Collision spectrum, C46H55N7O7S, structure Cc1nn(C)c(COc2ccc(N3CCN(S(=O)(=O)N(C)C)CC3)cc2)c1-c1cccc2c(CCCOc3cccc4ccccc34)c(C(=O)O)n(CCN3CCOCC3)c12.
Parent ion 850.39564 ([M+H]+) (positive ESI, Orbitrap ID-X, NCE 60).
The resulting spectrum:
56.04938	10	C3H6N+
70.06493	18	C4H8N+
72.08060	4	C4H10N+
100.07552	100	C5H10NO+
112.07558	16	C6H10NO+
114.09126	28	C6H12NO+
236.11905	10
238.13443	7
248.11917	4
250.13455	9
264.15033	14
265.15790	5
